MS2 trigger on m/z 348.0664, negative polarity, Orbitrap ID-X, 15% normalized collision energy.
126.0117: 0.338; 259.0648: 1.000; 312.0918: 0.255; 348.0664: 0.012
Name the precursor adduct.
[M+Cl]-
Molecular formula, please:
C17H16ClN3O
Can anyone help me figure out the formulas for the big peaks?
312.0918 C17H15ClN3O-; 259.0648 C14H12ClN2O-; 126.0117 C6H5ClN-
Losses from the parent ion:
ClH (hydrogen chloride) to 312.0918
Detected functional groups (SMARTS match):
nitrile, urea, benzene ring, aryl chloride
Q: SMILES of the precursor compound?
N#CCCN(Cc1ccccc1)C(=O)Nc1ccc(Cl)cc1
Known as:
1-benzyl-3-(4-chlorophenyl)-1-(2-cyanoethyl)urea
